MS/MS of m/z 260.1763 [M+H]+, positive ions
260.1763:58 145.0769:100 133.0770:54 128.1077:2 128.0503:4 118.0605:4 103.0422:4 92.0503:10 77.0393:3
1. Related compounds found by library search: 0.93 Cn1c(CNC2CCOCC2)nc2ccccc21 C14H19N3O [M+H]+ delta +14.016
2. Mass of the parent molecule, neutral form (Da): 259.1685
3. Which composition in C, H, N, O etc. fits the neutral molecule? C15H21N3O
4. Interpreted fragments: 145.0769 C9H9N2+; 133.0770 C8H9N2+; 128.0503 C9H6N+; 77.0393 C6H5+
5. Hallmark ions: 77.0393 = phenyl
6. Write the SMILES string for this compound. c12ccccc1n(C)c(CNCC1CCCOC1)n2
7. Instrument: Bruker timsTOF Pro 2
8. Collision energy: stepped 20/40/60 eV
9. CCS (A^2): 158.3
